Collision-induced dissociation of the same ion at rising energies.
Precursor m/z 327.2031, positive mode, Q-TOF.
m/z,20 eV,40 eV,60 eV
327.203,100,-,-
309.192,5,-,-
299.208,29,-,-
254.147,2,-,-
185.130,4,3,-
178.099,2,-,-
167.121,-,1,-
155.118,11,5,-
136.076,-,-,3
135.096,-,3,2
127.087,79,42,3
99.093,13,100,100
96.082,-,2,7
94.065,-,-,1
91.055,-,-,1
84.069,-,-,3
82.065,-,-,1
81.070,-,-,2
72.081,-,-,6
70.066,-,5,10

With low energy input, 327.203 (C15H27N4O4+) is the prominent product ion; with high energy input, 99.093 (C5H11N2+) is.
Question: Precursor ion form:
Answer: [M+H]+
Question: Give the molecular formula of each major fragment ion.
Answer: 299.208 C14H27N4O3+, 155.118 C8H15N2O+, 127.087 C6H11N2O+, 99.093 C5H11N2+
Question: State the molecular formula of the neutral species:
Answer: C15H26N4O4
Question: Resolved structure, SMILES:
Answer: CNC(=O)CC1(O)CCCN(C(=O)CN2CCN(C)C(=O)C2)C1
Question: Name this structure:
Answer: 2-{3-hydroxy-1-[2-(4-methyl-3-oxopiperazin-1-yl)acetyl]piperidin-3-yl}-N-methylacetamide
